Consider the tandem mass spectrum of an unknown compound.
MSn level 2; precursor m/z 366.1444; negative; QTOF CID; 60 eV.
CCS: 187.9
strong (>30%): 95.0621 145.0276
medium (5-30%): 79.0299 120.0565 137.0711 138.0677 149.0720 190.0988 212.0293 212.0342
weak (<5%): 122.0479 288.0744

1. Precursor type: [M-H]-
2. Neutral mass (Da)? 367.1508
3. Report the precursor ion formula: C18H19F3N3O2-
4. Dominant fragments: 212.0342 C10H5F3NO-; 190.0988 C10H12N3O-; 149.0720 C8H9N2O-; 145.0276 C7H4F3-; 120.0565 C6H6N3-
5. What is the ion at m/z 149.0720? C8H9N2O-
6. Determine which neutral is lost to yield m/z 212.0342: C8H14N2O
7. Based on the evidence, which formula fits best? C18H20F3N3O2
8. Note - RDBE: 9
9. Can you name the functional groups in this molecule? amide; benzene ring; pyrazole; trifluoromethyl
10. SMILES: N(C(=O)c1n[nH]c(C)c1C)C1(c2cccc(C(F)(F)F)c2)CCOCC1
